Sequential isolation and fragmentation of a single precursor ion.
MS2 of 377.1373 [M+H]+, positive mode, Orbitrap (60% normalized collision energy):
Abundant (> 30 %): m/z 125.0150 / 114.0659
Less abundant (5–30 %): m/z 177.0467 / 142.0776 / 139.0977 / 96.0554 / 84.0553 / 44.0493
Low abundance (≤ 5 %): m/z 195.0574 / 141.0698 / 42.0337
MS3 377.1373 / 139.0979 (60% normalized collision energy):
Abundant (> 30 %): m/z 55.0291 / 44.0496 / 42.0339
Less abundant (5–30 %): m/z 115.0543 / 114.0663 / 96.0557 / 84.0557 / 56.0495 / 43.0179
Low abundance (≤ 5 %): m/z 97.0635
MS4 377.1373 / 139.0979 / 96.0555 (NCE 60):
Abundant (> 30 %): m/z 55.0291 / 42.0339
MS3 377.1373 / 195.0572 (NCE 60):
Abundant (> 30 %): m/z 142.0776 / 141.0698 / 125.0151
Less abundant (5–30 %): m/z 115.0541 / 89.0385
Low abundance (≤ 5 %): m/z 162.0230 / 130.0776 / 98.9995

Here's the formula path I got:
C18H22ClN4O3+, minus C12H11ClO3 gives C6H11N4+, minus C2H5N gives C4H6N3+
C18H22ClN4O3+, minus C7H10N4O2 gives C11H12ClO+
Assigned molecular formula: C18H21ClN4O3
Assigned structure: C(=O)(O)C1Cn2c(C)nnc2CN1C(=O)CC(C)Cc1ccc(Cl)cc1
